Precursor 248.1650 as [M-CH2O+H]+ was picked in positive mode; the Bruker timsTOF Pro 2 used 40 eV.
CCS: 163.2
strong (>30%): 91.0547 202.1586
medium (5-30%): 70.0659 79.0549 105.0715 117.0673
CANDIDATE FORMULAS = C9H23N7OS (-0.7 ppm), C16H23NO3 (+1.8 ppm), C13H24FNO4 (-2.3 ppm), C14H25F2NS (+2.6 ppm), C9H20FN7O2 (+7.3 ppm); 8 CHNOPSFCl formulas within 10 ppm
FORMULA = C16H23NO3
FRAGMENTS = 202.1586 C14H20N+; 105.0715 C8H9+; 91.0547 C7H7+; 79.0549 C6H7+; 70.0659 C4H8N+
NEUTRAL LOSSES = CH2O2 (formic acid (or H2O + CO)) to 202.1586
DIAGNOSTIC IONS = 91.0547 = benzyl/tropylium
GROUPS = carboxylic acid; methoxy; tertiary amine; benzene ring; piperidine
SMILES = COc1ccc(CCC2CCN(CC(=O)O)CC2)cc1
